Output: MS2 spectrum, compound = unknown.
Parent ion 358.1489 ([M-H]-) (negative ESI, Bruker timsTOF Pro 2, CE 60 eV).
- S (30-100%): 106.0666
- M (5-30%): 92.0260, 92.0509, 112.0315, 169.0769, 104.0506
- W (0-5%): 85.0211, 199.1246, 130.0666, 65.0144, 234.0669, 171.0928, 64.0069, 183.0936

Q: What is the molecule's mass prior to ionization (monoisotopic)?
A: 359.1558
Q: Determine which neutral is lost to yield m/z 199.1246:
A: C5H3F2N3O
Q: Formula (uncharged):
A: C18H19F2N5O
Q: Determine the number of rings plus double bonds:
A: 11
Q: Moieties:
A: amide, benzene ring, pyrazole
Q: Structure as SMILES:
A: CCCc1c(C(=O)Nc2cnn(C(F)F)c2)cnn1-c1ccc(C)cc1
